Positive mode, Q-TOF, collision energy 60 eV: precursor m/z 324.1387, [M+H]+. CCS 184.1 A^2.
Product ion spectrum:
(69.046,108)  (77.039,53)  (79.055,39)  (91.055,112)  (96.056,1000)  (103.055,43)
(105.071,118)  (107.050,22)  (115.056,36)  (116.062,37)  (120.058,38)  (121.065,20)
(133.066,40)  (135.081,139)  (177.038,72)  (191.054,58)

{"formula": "C15H21N3O3S", "smiles": "COc1cc(C(C)C)c(S(=O)(=O)Nc2cnn(C)c2)cc1C", "name": "4-methoxy-5-methyl-N-(1-methyl-1H-pyrazol-4-yl)-2-(propan-2-yl)benzene-1-sulfonamide"}
